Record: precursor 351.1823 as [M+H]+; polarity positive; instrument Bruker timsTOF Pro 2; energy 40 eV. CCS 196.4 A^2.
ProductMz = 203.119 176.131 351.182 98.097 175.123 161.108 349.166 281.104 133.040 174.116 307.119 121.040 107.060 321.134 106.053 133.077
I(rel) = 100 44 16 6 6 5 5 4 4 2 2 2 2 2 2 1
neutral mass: 350.1743
formula: C20H22N4O2
groups: methoxy; aniline nitrogen; benzene ring; pyridine; piperidine
smiles: COc1ccccc1-c1noc(-c2ccc(N3CCC(C)CC3)nc2)n1
name: 5-[3-(2-methoxyphenyl)-1,2,4-oxadiazol-5-yl]-2-(4-methylpiperidin-1-yl)pyridine
